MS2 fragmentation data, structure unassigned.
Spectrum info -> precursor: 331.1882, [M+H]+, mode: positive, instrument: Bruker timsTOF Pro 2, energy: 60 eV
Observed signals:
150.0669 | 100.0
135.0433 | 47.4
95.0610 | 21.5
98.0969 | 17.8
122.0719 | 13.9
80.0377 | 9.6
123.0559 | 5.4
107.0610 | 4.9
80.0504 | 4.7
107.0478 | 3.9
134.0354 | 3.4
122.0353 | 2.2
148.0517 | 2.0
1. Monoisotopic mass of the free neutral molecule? 330.1804
2. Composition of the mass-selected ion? C16H23N6O2+
3. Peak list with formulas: 150.0669 C7H8N3O+, 98.0969 C6H12N+, 95.0610 C5H7N2+
4. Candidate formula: C16H22N6O2
5. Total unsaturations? 9
6. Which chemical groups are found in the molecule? urea; pyrimidine
7. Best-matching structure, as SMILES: n1c(C2CCCCCN2C(=O)Nc2cnc(CC)nc2)noc1C
